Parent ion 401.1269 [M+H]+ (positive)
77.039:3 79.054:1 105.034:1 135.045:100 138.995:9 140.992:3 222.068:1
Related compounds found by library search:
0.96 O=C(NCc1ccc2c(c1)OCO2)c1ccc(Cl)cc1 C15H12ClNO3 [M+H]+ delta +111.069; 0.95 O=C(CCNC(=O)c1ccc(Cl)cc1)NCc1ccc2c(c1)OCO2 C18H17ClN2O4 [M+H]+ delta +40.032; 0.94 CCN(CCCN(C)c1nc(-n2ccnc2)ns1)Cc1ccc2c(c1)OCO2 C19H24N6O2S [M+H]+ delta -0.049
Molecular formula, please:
C21H21ClN2O4
Q: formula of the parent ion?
C21H22ClN2O4+
Write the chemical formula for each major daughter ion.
138.995 C7H4ClO+, 135.045 C8H7O2+
Q: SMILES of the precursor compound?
O=C(NCc1ccc2c(c1)OCO2)C1CCCN(C(=O)c2ccc(Cl)cc2)C1
Which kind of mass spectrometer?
Bruker timsTOF Pro 2
Which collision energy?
40 eV
CCS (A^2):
197.2
